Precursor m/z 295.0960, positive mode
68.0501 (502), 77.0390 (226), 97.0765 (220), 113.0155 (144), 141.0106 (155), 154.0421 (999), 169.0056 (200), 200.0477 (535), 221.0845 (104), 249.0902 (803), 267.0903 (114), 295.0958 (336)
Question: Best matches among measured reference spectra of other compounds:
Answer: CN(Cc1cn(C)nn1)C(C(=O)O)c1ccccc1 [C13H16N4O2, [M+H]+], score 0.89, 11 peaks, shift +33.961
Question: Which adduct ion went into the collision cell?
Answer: [M+H]+
Question: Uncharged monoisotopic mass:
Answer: 294.0884
Question: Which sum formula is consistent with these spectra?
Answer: C13H15ClN4O2
Question: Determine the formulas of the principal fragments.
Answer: 249.0902 C12H14ClN4+, 200.0477 C9H11ClNO2+, 169.0056 C8H6ClO2+, 154.0421 C8H9ClN+, 77.0390 C6H5+
Question: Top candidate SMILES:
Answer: CN(Cc1cn(C)nn1)C(C(=O)O)c1cccc(Cl)c1
Question: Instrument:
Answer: Bruker timsTOF Pro 2
Question: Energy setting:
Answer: stepped 20/40/60 eV
Question: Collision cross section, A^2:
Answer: 166.8
